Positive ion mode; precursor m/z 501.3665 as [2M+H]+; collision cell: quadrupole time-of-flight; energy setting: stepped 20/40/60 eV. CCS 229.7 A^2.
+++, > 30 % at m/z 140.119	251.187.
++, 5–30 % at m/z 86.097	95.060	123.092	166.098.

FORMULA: C13H22N4O
FRAGMENTS: 251.187 C13H23N4O+, 166.098 C8H12N3O+, 140.119 C7H14N3+
SMILES: Cc1[nH]ncc1CCCNC(=O)NC1CCCC1
